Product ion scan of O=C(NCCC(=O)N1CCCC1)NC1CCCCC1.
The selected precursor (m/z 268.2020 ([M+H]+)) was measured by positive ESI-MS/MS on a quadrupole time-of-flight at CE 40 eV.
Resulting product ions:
72.0816 / 14% = C4H10N+, 83.0861 / 2% = C6H11+, 98.0607 / 28% = C5H8NO+, 114.0918 / 11% = C6H12NO+, 126.0920 / 100% = C7H12NO+, 143.1184 / 19% = C7H15N2O+, 169.0979 / 19% = C8H13N2O2+
